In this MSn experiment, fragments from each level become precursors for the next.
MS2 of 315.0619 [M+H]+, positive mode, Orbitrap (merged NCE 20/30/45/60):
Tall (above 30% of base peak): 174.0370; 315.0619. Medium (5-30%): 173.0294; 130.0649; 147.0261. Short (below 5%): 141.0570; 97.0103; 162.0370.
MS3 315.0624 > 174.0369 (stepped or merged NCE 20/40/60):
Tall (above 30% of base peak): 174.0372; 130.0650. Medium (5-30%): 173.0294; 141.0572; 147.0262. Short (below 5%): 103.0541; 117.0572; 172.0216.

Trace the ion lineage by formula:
C16H15N2OS2+ -(C6H7NOS)-> C10H8NS+
{"formula": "C16H14N2OS2", "smiles": "O=C(Cc1cccs1)NCc1cccnc1-c1ccsc1"}
